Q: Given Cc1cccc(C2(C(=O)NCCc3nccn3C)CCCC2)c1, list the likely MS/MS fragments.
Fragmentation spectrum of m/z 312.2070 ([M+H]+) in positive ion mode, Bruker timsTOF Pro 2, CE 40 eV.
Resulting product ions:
67.0542, 7 / 97.0763, 3 / 105.0703, 100 / 109.0764, 34 /
126.1027, 8 / 159.1173, 49
Ion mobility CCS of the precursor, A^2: 180.1
